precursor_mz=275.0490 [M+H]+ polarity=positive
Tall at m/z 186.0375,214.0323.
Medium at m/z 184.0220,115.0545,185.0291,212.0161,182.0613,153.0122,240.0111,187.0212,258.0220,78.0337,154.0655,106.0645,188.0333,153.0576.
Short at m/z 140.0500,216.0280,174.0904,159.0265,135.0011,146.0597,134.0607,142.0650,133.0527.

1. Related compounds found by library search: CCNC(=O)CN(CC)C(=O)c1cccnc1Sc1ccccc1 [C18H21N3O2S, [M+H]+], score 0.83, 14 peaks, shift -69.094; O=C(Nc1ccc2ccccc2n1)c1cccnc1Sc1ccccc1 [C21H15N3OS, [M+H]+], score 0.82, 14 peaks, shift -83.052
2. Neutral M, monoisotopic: 274.0412
3. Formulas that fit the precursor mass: C8H13F2O6P (-0.2 ppm), C13H10N2O3S (+1.9 ppm), C7H12F2N2O5S (-6.5 ppm), C8H16FO5PS (-8.3 ppm); 47 CHNOPSFCl formulas within 10 ppm
4. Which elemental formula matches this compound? C13H10N2O3S
5. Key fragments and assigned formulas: 214.0323 C12H8NOS+; 186.0375 C11H8NS+; 184.0220 C11H6NS+
6. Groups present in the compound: carboxylic acid; amide; benzene ring; pyridine
7. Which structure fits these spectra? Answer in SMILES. NC(=O)c1cccnc1Sc1ccc(C(=O)O)cc1
8. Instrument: Bruker timsTOF Pro 2
9. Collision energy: 40 eV
10. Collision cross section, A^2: 161.5
